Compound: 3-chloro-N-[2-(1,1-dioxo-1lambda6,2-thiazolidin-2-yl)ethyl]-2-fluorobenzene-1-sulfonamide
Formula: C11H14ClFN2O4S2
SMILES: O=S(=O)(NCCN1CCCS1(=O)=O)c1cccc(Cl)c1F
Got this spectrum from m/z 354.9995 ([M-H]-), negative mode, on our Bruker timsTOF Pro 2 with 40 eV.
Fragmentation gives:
{"mz_values": [64.971,91.981,111.000,120.012,128.992,151.991,174.962,187.958,192.952,207.964,243.000,263.006], "intensity_values": [5,45,6,100,4,3,26,3,3,3,5,12], "annotation": ["HO2S-","CH2NO2S-","C6H4Cl-","C3H6NO2S-","C6H3ClF-","","","C6H3ClNO2S-","","C6H4ClFNO2S-","C9H8ClN2O2S-","C9H9ClFN2O2S-"]}
CCS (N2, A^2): 171.4
